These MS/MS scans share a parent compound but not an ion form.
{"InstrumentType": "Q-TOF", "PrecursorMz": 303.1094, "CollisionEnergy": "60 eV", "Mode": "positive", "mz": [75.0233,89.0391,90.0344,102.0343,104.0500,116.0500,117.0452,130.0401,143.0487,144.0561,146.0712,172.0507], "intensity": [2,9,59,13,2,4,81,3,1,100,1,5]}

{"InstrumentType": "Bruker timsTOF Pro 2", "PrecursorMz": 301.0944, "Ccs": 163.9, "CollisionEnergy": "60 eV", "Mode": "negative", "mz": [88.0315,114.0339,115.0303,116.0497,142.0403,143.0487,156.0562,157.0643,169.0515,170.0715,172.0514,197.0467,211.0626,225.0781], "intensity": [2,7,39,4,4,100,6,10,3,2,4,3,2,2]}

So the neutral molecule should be 302.1021 from 303.1094 as [M+H]+, 302.1017 from 301.0944 as [M-H]-.
- What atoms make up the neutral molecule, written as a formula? C14H14N4O4
- Peak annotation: from the [M-H]- precursor, 172.0514 C9H6N3O-, 156.0562 C9H6N3-, 142.0403 C8H4N3-, 116.0497 C8H6N-, 114.0339 C8H4N-
- Which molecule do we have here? 4-[3-(1H-1,2,4-triazol-5-yl)benzoyl]morpholine-3-carboxylic acid
- Best-matching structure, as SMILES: N1(C(=O)c2cccc(-c3ncn[nH]3)c2)CCOCC1C(=O)O
